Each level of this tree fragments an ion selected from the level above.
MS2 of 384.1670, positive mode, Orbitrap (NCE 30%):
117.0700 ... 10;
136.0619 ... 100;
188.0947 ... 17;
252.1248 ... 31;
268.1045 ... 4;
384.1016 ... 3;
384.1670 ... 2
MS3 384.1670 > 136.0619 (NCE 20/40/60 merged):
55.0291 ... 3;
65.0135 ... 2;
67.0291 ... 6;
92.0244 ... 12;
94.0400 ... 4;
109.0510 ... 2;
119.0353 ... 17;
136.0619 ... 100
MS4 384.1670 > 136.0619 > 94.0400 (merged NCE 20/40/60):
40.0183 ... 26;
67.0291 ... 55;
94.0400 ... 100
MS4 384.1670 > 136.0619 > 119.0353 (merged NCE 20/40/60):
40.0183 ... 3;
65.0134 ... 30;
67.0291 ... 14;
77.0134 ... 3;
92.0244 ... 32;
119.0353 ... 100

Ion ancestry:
C19H22N5O4+ -(C14H16O4)-> C5H6N5+ -(CH2N2)-> C4H4N3+
C19H22N5O4+ -(C14H16O4)-> C5H6N5+ -(H3N)-> C5H3N4+
adduct	[M+H]+
formula	C19H21N5O4
class	Nucleosides, nucleotides, and analogues / Purine nucleosides
smiles	c1cccc2c1CCC2Nc1ncnc2c1ncn2C1OC(CO)C(O)C1O
